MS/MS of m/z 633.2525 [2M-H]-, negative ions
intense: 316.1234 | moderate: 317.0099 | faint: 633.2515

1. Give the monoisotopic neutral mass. 317.1297
2. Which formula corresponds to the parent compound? C14H23NO5S
3. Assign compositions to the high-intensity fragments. 316.1234 C14H22NO5S-
4. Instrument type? Bruker timsTOF Pro 2
5. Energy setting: 20 eV
6. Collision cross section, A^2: 265.8
